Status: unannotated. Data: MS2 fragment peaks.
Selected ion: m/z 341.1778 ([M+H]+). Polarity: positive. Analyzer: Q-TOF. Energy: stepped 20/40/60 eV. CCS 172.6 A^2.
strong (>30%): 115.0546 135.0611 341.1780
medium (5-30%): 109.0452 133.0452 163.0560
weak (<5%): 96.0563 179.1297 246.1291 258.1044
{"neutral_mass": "340.1699", "precursor_ion": "C19H22FN4O+", "fragments": "163.0560 C10H8FO+, 135.0611 C9H8F+, 133.0452 C9H6F+, 115.0546 C9H7+, 109.0452 C7H6F+", "diagnostic_ions": "109.0452 = fluorobenzyl", "formula": "C19H21FN4O", "smiles": "O=C(N1CCC(Nc2cccnn2)CC1)C1(c2ccc(F)cc2)CC1", "name": "N-{1-[1-(4-fluorophenyl)cyclopropanecarbonyl]piperidin-4-yl}pyridazin-3-amine"}
